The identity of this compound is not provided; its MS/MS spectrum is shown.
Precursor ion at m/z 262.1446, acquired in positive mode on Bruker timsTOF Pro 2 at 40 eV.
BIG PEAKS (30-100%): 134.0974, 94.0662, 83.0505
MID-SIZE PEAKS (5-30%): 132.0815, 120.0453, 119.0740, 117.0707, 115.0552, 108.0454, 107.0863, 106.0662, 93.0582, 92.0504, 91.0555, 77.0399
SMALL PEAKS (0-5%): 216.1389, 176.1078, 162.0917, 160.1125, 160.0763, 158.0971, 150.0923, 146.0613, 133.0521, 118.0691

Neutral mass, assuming [M+H]+: 262.1446 - 1.0073 = 261.1373 Da.
Of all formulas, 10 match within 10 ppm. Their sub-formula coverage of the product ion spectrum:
C15H19NO3 +3.2 ppm, 85%
C13H16FN5 -6.3 ppm, 76%
C8H16FN7O2 +9.1 ppm, 86%
Result: C15H19NO3 (+3.2 ppm, RDBE 7). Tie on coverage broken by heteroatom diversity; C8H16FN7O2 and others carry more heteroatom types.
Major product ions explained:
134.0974 C9H12N+, loss of C6H8O3
120.0453 C7H6NO+, loss of C8H14O2
117.0707 C9H9+, loss of C6H11NO3
107.0863 C8H11+, loss of C7H9NO3
106.0662 C7H8N+, loss of C8H12O3
94.0662 C6H8N+, loss of C9H12O3
93.0582 C6H7N+, loss of C9H13O3
83.0505 C5H7O+, loss of C10H13NO2
77.0399 C6H5+, loss of C9H15NO3; phenyl
Product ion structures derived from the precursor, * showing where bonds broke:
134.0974 *Nc1ccc(C(*)(C)C)cc1
120.0453 *C(=O)Nc1ccc(*)cc1
117.0707 *c1ccc(C(*)(C)C)cc1
94.0662 *Nc1ccc(*)cc1
Correct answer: CC1CC1C(=O)Nc1ccc(C(C)(C)C(=O)O)cc1 with formula C15H19NO3
